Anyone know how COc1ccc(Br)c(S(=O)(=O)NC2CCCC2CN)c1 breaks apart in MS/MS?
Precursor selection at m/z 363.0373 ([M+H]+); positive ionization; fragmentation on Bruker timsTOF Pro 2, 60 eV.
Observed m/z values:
78.0470 154 C6H6+
79.0540 177 C6H7+
81.0708 257 C6H9+
126.0144 48 C6H6OS+
142.9499 61 C5H4Br+
154.9502 338 C6H4Br+
169.9373 999 C6H3BrO+
184.9600 265 C7H6BrO+
CCS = 174.0
